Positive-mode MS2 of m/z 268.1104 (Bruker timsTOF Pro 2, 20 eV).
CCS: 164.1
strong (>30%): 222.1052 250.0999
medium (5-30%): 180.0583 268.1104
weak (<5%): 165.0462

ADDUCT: [M+H]+
NEUTRAL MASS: 267.1026
CANDIDATE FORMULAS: C10H19FNO4P (-1.7 ppm), C14H18ClNO2 (+1.9 ppm), C10H16F3N3S (+5.3 ppm), C12H14F5N (-5.7 ppm), C7H14F5N3O2 (+9.4 ppm); 20 CHNOPSFCl formulas within 10 ppm
FORMULA: C14H18ClNO2
FRAGMENTS: 250.0999 C14H17ClNO+; 222.1052 C13H17ClN+; 180.0583 C10H11ClN+
NEUTRAL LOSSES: H2O (water) to 250.0999
SMILES: CC(C)(O)C(=O)N1CCC(c2ccc(Cl)cc2)C1
